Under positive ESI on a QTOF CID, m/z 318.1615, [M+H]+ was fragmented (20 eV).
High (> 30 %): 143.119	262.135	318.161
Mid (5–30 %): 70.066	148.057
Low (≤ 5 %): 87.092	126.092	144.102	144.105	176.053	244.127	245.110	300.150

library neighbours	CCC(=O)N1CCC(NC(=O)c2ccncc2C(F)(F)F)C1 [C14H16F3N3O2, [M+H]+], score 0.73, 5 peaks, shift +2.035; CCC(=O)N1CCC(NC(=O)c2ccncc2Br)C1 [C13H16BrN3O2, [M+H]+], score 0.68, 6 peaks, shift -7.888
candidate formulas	C18H24NO2P (-0.8 ppm), C17H20FN3O2 (+0.8 ppm), C11H25ClFN3O4 (+7.8 ppm); 30 CHNOPSFCl formulas within 10 ppm
formula	C17H20FN3O2
precursor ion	C17H21FN3O2+
fragments	262.135 C14H17FN3O+; 245.110 C14H14FN2O+; 148.057 C9H7FN+; 143.119 C7H15N2O+; 87.092 C4H11N2+; 70.066 C4H8N+
diagnostic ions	70.066 = pyrrolinium (proline/pyrrolidine immonium)
smiles	CCC(=O)N1CCC(NC(=O)Cc2c[nH]c3ccc(F)cc23)C1
